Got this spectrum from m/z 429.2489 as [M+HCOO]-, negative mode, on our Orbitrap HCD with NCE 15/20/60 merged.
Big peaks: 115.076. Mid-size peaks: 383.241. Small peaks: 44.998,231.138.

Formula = C21H36O6
Precursor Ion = C22H37O8-
Groups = ester; alcohol
Smiles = CCCCCC(=O)OC1C=C(CO)C(O)(CO)C2(C)C(O)CCC(C)(C)C12
Name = Nanangenine G
